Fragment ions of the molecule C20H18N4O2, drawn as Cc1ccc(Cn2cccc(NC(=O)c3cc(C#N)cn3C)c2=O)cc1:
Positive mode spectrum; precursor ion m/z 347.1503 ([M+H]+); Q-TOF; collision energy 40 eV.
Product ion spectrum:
# dominant
105.0704
# intermediate
103.0550; 79.0543; 133.0403
# minor
77.0388
Collision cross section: 192.4
